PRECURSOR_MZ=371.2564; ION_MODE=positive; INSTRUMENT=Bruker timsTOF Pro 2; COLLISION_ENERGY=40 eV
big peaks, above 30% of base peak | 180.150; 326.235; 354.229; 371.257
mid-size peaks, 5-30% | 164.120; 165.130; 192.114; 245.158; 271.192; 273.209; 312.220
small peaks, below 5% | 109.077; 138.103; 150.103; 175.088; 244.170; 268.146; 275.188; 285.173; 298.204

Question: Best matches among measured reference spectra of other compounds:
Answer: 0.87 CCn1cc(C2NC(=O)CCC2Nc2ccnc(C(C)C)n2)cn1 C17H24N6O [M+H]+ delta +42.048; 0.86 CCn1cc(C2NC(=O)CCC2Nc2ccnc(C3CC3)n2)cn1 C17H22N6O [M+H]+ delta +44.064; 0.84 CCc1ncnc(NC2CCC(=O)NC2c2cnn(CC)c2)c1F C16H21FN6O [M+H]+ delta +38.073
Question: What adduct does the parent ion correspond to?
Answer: [M+H]+
Question: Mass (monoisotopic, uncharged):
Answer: 370.2481
Question: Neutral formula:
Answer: C20H30N6O
Question: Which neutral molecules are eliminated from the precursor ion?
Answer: H3N (ammonia) to 354.229; CH3NO (formamide (or NH3 + CO)) to 326.235
Question: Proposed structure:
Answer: CCn1cc(C2NC(=O)CCC2Nc2cc(C(C)C)nc(C(C)C)n2)cn1
Question: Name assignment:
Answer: (5R,6S)-5-{[2,6-bis(propan-2-yl)pyrimidin-4-yl]amino}-6-(1-ethyl-1H-pyrazol-4-yl)piperidin-2-one
